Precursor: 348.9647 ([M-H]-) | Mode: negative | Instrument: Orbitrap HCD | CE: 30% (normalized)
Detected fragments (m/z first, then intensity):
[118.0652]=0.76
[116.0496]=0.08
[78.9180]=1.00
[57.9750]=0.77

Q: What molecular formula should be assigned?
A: C14H11BrN2O2S
Q: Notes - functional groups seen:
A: amide; aniline nitrogen; benzene ring; furan; aryl bromide
Q: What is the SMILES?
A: O=C(NC(=S)N1CCc2ccccc21)c1ccc(Br)o1
